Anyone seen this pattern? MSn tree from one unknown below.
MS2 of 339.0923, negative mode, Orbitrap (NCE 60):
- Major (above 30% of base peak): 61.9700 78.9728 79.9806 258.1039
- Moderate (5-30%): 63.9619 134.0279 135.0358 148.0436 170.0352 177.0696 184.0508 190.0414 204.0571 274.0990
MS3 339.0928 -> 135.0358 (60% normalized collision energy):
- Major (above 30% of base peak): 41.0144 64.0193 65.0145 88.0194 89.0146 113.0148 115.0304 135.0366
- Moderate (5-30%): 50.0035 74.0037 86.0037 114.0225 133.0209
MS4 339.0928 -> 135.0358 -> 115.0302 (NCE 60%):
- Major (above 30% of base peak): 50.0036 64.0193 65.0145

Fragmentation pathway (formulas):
C14H16FN4O3S- -(C7H12N2O3S)-> C7H4FN2- -(FH)-> C7H3N2-
ADDUCT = [M-H]-
FORMULA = C14H17FN4O3S
SMILES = NS(=O)(=O)CC1CCCN(C(=O)c2cc3nc[nH]c3cc2F)C1
